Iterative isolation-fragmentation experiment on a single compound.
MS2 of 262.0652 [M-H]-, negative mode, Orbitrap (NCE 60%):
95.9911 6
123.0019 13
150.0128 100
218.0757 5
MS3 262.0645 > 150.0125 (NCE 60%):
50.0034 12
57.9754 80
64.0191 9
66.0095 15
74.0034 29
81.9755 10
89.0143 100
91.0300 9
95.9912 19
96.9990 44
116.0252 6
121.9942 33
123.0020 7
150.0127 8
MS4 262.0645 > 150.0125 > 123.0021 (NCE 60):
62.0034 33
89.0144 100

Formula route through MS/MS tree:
C12H12N3O2S- -(C6H8O2)-> C6H4N3S- -(CHN)-> C5H3N2S-
formula	C12H13N3O2S
smiles	O=C(O)C1CCCN(c2ncnc3sccc23)C1
